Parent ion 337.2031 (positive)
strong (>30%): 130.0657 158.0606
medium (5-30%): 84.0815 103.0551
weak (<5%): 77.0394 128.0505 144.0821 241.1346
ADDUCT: [M+H]+
NEUTRAL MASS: 336.1950
FORMULA: C20H24N4O
PRECURSOR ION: C20H25N4O+
FRAGMENTS: 158.0606 C10H8NO+; 130.0657 C9H8N+; 128.0505 C9H6N+; 84.0815 C5H10N+; 77.0394 C6H5+
RDBE: 11
SMILES: Cc1cc(C)n(CC2CCCN2C(=O)c2c(C)[nH]c3ccccc23)n1
INSTRUMENT: Bruker timsTOF Pro 2
COLLISION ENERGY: 60 eV
CCS: 183.2
